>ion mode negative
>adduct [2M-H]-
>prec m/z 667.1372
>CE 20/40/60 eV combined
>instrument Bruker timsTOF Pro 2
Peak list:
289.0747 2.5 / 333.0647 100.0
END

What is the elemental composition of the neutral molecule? C16H15ClN2O4
Can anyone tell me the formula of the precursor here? C32H29Cl2N4O8-
Report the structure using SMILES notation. CC1(C(=O)O)CCN(C(=O)c2cc(-c3cccc(Cl)c3)no2)C1
Which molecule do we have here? 1-[3-(3-chlorophenyl)-1,2-oxazole-5-carbonyl]-3-methylpyrrolidine-3-carboxylic acid
